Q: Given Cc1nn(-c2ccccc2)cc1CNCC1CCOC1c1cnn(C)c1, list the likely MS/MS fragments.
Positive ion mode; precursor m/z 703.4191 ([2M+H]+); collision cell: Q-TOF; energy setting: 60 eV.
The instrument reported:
253.1452:6 200.1208:10 171.0921:100 130.1214:4
